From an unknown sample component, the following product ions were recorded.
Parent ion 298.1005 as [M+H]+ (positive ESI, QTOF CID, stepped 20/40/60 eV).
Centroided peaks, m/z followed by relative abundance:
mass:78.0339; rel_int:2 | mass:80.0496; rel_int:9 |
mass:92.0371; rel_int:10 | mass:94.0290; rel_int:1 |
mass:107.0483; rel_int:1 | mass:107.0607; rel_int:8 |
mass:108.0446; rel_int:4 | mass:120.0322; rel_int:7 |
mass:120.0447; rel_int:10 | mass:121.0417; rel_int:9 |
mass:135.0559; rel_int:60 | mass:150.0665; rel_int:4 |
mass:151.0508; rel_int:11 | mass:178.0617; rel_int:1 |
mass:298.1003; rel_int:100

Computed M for [M+H]+: 298.1005 - 1.0073 = 297.0932
Accurate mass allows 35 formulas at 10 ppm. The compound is C13H13F2N3O3 (+2.4 ppm, 8 rings plus double bonds).
How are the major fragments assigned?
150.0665 C7H8N3O+, loss of C6H6F2O2
120.0322 C6H4N2O+, loss of C7H10F2NO2
108.0446 C6H6NO+, loss of C7H8F2N2O2
92.0371 C5H4N2+, loss of C8H10F2NO3
80.0496 C5H6N+, loss of C8H8F2N2O3
Cleavage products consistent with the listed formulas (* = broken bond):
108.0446 *c1ccncc1OC
80.0496 *c1ccncc1*
The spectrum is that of 4-[5-(5,5-difluorooxan-2-yl)-1,2,4-oxadiazol-3-yl]-3-methoxypyridine, C13H13F2N3O3, SMILES COc1cnccc1-c1noc(C2CCC(F)(F)CO2)n1.
